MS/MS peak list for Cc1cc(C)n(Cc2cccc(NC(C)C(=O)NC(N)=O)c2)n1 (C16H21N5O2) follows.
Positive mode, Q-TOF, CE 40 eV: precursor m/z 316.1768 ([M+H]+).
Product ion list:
m/z=132.081, I=100 = C9H10N+; m/z=133.089, I=65 = C9H11N+; m/z=91.055, I=13 = C7H7+; m/z=149.108, I=6 = C9H13N2+; m/z=228.150, I=5 = C14H18N3+; m/z=160.076, I=5 = C10H10NO+; m/z=175.087, I=3 = C10H11N2O+; m/z=117.058, I=3 = C8H7N+; m/z=177.103, I=3 = C10H13N2O+; m/z=185.072, I=2 = C11H9N2O+; m/z=203.083, I=2 = C11H11N2O2+; m/z=147.092, I=2 = C9H11N2+
